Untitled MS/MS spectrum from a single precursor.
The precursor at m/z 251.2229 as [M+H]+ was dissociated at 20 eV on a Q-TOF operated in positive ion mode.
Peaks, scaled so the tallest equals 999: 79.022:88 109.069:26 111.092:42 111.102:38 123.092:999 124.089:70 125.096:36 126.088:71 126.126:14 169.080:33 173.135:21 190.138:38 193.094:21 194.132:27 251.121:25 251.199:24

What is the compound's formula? C14H26N4
Resolved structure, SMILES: CCN1CCC(CNCc2c(C)nn(C)c2C)C1
